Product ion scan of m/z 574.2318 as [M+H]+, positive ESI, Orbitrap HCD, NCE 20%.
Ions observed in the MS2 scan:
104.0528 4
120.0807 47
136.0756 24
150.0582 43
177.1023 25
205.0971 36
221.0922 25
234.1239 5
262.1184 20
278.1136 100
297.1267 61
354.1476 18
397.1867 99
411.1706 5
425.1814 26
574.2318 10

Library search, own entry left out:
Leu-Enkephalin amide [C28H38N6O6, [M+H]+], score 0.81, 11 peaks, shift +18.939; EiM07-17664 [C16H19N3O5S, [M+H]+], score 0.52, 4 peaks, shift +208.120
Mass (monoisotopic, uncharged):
573.2257
Which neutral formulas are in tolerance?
C24H45Cl2F4NOS2 (-1.8 ppm), C27H35N5O7S (-2.1 ppm), C15H38F2N9O8PS (-4.3 ppm); 252 CHNOPSFCl formulas within 5 ppm
Elemental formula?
C27H35N5O7S
Give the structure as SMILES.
CSCCC(NC(=O)C(Cc1ccccc1)NC(=O)CNC(=O)CNC(=O)C(N)Cc1ccc(O)cc1)C(=O)O
Name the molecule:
MET-enkephalin
Natural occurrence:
Mytilus edulis
